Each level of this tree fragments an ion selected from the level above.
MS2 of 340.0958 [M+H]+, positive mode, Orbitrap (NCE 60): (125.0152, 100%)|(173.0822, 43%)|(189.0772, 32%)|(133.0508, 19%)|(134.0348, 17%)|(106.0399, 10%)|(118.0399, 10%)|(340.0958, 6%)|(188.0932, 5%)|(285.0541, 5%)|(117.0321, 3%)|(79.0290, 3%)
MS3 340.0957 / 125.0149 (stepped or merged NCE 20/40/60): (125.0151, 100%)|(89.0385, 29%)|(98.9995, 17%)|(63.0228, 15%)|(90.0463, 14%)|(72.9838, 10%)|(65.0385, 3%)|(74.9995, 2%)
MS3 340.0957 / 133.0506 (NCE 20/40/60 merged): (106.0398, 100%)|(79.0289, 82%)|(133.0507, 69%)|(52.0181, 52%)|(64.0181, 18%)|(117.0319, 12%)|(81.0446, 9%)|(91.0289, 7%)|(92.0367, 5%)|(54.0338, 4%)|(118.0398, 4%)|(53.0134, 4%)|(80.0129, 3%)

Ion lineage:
C17H15ClN5O+, minus C10H9N5O gives C7H6Cl+
FORMULA: C17H14ClN5O
SMILES: CCc1nnc2ccc(-c3noc(Cc4cccc(Cl)c4)n3)cn12
NAME: 5-[(3-CHLOROPHENYL)METHYL]-3-{3-ETHYL-[1,2,4]TRIAZOLO[4,3-A]PYRIDIN-6-YL}-1,2,4-OXADIAZOLE
